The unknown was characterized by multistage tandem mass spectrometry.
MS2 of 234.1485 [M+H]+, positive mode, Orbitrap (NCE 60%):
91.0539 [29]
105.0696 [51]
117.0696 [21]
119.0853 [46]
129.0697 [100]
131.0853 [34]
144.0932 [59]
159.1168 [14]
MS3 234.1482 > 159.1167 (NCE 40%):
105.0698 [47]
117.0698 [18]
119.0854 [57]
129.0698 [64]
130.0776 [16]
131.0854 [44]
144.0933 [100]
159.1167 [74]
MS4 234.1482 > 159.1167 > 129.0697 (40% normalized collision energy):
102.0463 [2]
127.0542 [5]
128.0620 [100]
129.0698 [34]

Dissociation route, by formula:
C14H20NO2+ -(C2H5NO2)-> C12H15+ -(C2H6)-> C10H9+
FORMULA	C14H19NO2
SMILES	Cc1cccc(C2CCCN2CC(=O)O)c1C
